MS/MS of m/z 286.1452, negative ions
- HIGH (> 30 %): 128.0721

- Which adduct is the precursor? [M-H]-
- Monoisotopic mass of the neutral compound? 287.1521
- Formula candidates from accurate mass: C17H21NO3 (+1.2 ppm), C10H21N7OS (-1.2 ppm), C7H19F2N7O3 (+2.6 ppm), C12H22ClN5O (+4.1 ppm), C11H22N5O2P (+4.8 ppm); 16 CHNOPSFCl formulas within 10 ppm
- MolecularFormula: C17H21NO3
- Major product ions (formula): 128.0721 C6H10NO2-
- Which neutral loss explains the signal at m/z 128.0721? C11H10O
- Sum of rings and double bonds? 8
- SMILES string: CC1(C(=O)O)CCN(C(=O)C2CCCc3ccccc32)C1
- Instrument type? Bruker timsTOF Pro 2
- Collision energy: 40 eV
- CCS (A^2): 186.1
